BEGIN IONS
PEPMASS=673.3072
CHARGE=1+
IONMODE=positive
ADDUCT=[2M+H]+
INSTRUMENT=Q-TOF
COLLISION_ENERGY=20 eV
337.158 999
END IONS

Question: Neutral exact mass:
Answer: 336.1508
Question: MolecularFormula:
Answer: C17H24N2O3S
